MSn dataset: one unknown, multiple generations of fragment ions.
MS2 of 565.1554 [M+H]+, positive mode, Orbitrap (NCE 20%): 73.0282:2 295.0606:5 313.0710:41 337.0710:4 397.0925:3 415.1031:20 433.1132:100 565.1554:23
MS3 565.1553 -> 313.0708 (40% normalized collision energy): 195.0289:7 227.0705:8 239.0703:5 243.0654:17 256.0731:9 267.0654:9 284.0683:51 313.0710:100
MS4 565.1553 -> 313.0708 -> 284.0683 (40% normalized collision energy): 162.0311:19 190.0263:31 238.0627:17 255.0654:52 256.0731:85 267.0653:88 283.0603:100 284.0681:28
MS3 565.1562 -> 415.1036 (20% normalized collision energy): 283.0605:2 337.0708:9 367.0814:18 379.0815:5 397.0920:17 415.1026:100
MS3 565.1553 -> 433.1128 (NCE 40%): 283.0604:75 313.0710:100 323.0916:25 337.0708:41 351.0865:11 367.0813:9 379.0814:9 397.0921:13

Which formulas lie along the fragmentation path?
C26H29O14+ -(C9H16O8)-> C17H13O6+ -(CHO)-> C16H12O5+
C26H29O14+ -(C5H10O5)-> C21H19O9+
C26H29O14+ -(C5H8O4)-> C21H21O10+
1. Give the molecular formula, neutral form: C26H28O14
2. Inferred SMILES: O=c1c(-c2ccc(O)cc2)coc2c(C3OC(CO)C(O)C(OC4OCC(O)C(O)C4O)C3O)c(O)cc(O)c12
